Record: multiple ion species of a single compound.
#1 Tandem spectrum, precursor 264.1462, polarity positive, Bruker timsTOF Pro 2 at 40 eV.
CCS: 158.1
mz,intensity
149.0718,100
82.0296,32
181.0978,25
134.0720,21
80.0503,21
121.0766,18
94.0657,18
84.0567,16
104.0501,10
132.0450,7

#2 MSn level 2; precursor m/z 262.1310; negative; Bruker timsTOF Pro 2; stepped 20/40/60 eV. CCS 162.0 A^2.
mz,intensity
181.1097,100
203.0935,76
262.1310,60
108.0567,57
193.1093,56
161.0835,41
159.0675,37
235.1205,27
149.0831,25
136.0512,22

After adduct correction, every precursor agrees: 263.1389 from 264.1462 as [M+H]+, 263.1383 from 262.1310 as [M-H]-.
Formula: C12H17N5O2
Fragments: from the [M+H]+ precursor, 181.0978 C9H13N2O2+; 149.0718 C8H9N2O+; 134.0720 C7H8N3+; 82.0296 C4H4NO+; 80.0503 C5H6N+
Smiles: COC1CC(c2nc(C)n[nH]2)N(Cc2ccno2)C1
